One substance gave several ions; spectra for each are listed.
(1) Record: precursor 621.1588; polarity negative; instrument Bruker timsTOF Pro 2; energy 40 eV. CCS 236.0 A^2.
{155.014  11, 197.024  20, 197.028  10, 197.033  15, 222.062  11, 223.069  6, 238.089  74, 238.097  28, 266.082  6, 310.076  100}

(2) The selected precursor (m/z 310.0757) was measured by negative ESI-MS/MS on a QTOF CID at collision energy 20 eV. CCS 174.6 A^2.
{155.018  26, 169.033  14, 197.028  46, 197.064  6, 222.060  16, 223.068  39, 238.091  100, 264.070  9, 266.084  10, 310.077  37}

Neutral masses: 311.0830 from 621.1588 as [2M-H]-, 311.0830 from 310.0757 as [M-H]-.
1. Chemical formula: C14H17NO5S
2. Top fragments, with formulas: from the [2M-H]- precursor, 310.076 C14H16NO5S-
3. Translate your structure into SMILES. c1cc(S(C)(=O)=O)ccc1C(=O)N(C1CC1)C(C)C(=O)O
4. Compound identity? 2-[N-cyclopropyl-1-(4-methanesulfonylphenyl)formamido]propanoic acid
